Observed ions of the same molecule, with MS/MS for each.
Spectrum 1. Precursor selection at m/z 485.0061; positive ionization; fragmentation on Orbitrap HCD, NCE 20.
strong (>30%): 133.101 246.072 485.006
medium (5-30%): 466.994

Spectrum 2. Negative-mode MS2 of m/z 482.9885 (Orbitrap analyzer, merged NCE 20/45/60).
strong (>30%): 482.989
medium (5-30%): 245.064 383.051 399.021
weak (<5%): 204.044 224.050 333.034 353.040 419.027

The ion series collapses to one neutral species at 483.9988 from 485.0061 as [M+H]+; 483.9958 from 482.9885 as [M-H]-.
1. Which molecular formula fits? C19H12Cl2F2N4O3S
2. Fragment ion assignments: from the [M-H]- precursor, 245.064 C12H7F2N4-
3. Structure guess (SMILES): Nc1ncc(C#Cc2c(F)ccc(NS(=O)(=O)c3cc(Cl)cc(CO)c3Cl)c2F)cn1
4. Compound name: GCN2-IN-6
